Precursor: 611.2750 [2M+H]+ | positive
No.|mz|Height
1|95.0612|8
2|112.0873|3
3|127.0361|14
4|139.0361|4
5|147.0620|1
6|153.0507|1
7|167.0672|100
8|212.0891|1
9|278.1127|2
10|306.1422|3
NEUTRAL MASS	305.1340
FORMULA	C16H17F2N3O
GROUPS	amide; benzene ring; pyrazole; aryl fluoride
SMILES	O=C(NCCc1cn[nH]c1)C1(c2c(F)cccc2F)CCC1
INSTRUMENT	Bruker timsTOF Pro 2
COLLISION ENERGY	60 eV
CCS	228.3
